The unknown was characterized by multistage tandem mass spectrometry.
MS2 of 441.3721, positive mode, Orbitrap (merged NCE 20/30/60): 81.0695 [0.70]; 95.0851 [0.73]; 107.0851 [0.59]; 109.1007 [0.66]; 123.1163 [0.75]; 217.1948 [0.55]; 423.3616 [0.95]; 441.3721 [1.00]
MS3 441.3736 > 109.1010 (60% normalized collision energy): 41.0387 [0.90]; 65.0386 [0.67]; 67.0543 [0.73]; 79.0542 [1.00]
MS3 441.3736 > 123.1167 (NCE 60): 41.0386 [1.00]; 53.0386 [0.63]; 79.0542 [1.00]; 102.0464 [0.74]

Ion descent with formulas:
C30H49O2+ -(C22H36O2)-> C8H13+
C30H49O2+ -(C21H34O2)-> C9H15+
Adduct	[M+H-2H2O]+
Formula	C30H52O4
Name	Protopanaxatriol
Smiles	CC(C)=CCCC(C)(O)C1CCC2(C)C1C(O)CC1C3(C)CCC(O)C(C)(C)C3C(O)CC12C
